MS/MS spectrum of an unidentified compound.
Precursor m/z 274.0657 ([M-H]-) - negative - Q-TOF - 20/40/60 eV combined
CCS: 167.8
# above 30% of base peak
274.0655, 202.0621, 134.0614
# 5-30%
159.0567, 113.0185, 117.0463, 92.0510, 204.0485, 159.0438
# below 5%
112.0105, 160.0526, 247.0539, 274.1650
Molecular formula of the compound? C13H13N3O2S. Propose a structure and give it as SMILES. CC(=O)Nc1ccc(C(=O)Nc2ncc(C)s2)cc1.
